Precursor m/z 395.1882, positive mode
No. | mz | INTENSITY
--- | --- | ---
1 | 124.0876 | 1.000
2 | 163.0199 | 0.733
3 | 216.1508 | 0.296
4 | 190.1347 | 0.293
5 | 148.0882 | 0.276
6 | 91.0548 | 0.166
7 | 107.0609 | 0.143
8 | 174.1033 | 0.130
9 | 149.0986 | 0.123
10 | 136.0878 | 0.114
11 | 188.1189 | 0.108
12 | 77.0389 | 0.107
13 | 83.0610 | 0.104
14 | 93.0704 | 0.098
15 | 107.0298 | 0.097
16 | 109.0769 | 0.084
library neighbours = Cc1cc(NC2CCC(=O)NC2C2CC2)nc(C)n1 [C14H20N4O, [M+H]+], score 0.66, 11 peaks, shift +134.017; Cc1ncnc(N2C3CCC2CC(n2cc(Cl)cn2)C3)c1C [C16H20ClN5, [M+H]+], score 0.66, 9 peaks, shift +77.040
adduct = [M+H]+
formula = C22H23FN4O2
precursor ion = C22H24FN4O2+
fragments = 163.0199 C9H4FO2+, 107.0609 C6H7N2+, 107.0298 C7H4F+, 93.0704 C7H9+, 91.0548 C7H7+, 77.0389 C6H5+
smiles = C1C(NC(=O)c2cc3cc(F)ccc3o2)CC2CCC1N2c1cc(C)nc(C)n1
name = N-[8-(2,6-dimethylpyrimidin-4-yl)-8-azabicyclo[3.2.1]octan-3-yl]-5-fluoro-1-benzofuran-2-carboxamide
instrument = Bruker timsTOF Pro 2
collision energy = 60 eV
ccs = 207.0
